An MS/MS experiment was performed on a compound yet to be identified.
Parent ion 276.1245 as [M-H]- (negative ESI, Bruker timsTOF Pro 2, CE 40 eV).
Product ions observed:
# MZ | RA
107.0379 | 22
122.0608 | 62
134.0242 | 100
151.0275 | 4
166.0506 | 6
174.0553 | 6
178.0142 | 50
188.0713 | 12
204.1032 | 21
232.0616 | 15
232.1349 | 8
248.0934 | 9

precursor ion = C15H18NO4-
formula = C15H19NO4
rdbe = 7
groups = carboxylic acid; amide; methoxy; benzene ring
smiles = CCC1(C(=O)Nc2ccc(C(=O)O)c(OC)c2)CCC1
